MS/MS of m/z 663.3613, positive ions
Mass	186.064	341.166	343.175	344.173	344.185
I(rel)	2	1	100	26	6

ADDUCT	[2M+Na]+
FORMULA	C16H24N4O3
SMILES	C1COCCN1C(=O)C(C)N(C)CC(=O)Nc1cccc(C)n1
INSTRUMENT	Bruker timsTOF Pro 2
COLLISION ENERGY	40 eV
